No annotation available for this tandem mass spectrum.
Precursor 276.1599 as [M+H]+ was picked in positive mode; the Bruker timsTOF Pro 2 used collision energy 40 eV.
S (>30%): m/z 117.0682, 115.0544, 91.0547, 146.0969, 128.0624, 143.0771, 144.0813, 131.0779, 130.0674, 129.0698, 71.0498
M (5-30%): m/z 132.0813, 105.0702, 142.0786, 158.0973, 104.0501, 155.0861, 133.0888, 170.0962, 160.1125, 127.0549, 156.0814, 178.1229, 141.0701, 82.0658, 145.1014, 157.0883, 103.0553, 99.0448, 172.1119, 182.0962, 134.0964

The [M+H]+ assignment implies a neutral mass of 276.1599 - 1.0073 = 275.1526 Da.
Within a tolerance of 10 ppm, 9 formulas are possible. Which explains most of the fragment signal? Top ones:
C9H21N7OS -0.7 ppm, 34%
C16H21NO3 +1.7 ppm, 74%
C10H22N5O2P +5.5 ppm, 43%
C14H18FN5 -7.3 ppm, 71%
C9H18FN7O2 +7.4 ppm, 64%
Note: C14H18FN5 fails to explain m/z 71.0498, but C16H21NO3 accounts for it as C4H7O+.
Most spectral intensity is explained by C16H21NO3; it sits at +1.7 ppm with RDBE 7.
How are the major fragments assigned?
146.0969 C10H12N+, loss of C6H10O3
144.0813 C10H10N+, loss of C6H12O3
132.0813 C9H10N+, loss of C7H12O3
130.0674 C9H8N+, loss of C7H14O3
129.0698 C10H9+, loss of C6H13NO3
128.0624 C10H8+, loss of C6H14NO3
115.0544 C9H7+, loss of C7H15NO3
91.0547 C7H7+, loss of C9H15NO3
71.0498 C4H7O+, loss of C12H15NO2
For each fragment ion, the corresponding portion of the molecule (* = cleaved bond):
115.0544 *CC(*)(C)c1ccccc1
71.0498 *C1(OC)CC1
Verdict: COC1(C(=O)N2CCOC(C)(c3ccccc3)C2)CC1 (formula C16H21NO3).
